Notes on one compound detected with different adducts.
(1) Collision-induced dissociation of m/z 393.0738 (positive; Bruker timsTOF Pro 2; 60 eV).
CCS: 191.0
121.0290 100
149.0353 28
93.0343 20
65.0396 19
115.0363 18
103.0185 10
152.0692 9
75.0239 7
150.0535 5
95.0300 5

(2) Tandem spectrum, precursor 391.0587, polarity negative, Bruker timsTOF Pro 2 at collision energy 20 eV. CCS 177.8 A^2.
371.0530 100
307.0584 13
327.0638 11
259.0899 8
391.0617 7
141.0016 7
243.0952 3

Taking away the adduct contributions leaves 392.0665 from 393.0738 as [M+H]+; 392.0660 from 391.0587 as [M-H]-.
Chemical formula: C15H15F3N2O5S. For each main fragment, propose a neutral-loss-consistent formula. from the [M+H]+ precursor, 152.0692 C6H9F3N+; 150.0535 C6H7F3N+. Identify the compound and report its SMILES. O=C(O)c1ccc(S(=O)(=O)NCC(=O)N2CC=C(C(F)(F)F)CC2)cc1.
